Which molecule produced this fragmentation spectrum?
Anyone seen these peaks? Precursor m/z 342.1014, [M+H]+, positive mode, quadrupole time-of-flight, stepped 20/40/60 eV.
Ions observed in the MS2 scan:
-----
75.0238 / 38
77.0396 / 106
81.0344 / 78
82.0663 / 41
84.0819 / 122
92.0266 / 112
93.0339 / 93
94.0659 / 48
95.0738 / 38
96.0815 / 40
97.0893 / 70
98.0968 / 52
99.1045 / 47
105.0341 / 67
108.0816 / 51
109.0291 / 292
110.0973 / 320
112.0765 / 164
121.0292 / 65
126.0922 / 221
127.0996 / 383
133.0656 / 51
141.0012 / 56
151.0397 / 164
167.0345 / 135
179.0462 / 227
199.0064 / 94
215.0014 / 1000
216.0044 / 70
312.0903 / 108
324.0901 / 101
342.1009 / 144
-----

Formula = C15H19NO6S
Groups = carboxylic acid; sulfonamide; benzene ring
Smiles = CC1(C)OCC2CC21NS(=O)(=O)c1ccc(OCC(=O)O)cc1
